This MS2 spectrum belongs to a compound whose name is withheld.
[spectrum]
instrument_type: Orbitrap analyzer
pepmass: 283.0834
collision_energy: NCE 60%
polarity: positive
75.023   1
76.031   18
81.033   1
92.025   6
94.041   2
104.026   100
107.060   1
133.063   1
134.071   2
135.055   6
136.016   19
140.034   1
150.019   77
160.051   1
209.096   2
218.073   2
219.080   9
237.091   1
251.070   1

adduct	[M+H]+
formula	C14H10N4O3
name	N-(1H-benzo[d]imidazol-2-yl)-3-nitrobenzamide
smiles	O=C(Nc1nc2ccccc2[nH]1)c1cccc([N+](=O)[O-])c1
